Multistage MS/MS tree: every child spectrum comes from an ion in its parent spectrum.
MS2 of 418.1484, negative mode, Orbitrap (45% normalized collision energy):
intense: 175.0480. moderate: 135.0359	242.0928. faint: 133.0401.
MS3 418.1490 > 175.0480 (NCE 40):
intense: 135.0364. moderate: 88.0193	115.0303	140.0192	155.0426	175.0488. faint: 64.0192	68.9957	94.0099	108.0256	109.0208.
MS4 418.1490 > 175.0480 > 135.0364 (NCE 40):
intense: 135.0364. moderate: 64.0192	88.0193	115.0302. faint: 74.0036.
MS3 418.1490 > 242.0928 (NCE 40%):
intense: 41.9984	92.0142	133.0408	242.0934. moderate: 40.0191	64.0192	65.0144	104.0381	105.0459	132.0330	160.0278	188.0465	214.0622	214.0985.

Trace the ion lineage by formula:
C20H19F3N5O2- -(C13H13N3O2)-> C7H6F3N2- -(F2H2)-> C7H4FN2-
C20H19F3N5O2- -(C7H7F3N2)-> C13H12N3O2-
ADDUCT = [M-H]-
FORMULA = C20H20F3N5O2
SMILES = CN(c1ncccc1C(F)(F)F)C1CCCN(C(=O)c2cc(-c3ccco3)[nH]n2)C1
